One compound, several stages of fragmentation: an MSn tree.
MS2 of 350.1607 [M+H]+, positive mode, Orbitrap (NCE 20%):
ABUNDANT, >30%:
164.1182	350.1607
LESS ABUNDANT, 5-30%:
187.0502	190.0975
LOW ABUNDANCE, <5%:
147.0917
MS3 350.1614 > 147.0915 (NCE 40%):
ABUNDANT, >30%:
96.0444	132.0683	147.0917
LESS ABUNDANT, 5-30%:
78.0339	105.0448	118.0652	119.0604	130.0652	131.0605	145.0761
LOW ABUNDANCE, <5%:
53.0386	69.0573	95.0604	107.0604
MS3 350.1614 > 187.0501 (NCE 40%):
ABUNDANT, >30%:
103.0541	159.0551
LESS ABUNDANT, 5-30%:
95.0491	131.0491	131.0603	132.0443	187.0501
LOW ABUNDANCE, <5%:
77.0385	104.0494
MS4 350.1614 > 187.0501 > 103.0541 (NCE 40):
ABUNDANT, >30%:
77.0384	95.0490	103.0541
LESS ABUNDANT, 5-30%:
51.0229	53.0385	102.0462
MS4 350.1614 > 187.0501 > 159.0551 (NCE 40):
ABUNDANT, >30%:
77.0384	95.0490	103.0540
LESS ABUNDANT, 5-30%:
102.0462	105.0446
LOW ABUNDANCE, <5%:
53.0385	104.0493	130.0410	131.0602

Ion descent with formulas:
C19H20N5O2+ -(C10H9N3O2)-> C9H11N2+
C19H20N5O2+ -(C9H13N3)-> C10H7N2O2+ -(CO)-> C9H7N2O+
Top-ranked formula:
C19H19N5O2
Elucidated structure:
O=C(Cc1n[nH]c(=O)c2ccccc12)NC1CCN(c2ccccn2)C1
